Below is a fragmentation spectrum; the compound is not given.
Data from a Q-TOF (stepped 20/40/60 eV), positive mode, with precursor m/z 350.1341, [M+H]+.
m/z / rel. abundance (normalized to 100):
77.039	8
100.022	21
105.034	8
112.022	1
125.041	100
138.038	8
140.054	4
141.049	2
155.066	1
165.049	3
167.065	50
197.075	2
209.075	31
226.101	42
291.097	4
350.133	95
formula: C17H20FN3O2S
smiles: CC(=O)NC1(c2nc(C)cs2)CCN(Cc2ccc(O)c(F)c2)C1
